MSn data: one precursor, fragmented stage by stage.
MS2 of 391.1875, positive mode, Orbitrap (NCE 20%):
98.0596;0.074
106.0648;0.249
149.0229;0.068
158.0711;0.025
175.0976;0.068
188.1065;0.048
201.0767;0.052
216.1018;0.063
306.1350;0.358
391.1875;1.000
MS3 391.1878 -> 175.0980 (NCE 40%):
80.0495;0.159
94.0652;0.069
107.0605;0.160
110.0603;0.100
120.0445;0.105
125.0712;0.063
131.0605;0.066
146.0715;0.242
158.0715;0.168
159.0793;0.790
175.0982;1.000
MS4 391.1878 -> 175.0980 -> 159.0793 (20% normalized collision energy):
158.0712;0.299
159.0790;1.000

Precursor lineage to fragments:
C21H23N6O2+ -(C12H12N2O2)-> C9H11N4+ -(H2N)-> C9H9N3+
1. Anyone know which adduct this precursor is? [M+H]+
2. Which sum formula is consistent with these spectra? C21H22N6O2
3. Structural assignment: c1(NC(=O)NCc2ccc(-n3ccnc3)nc2)ccc(CN2CCCC2=O)cc1
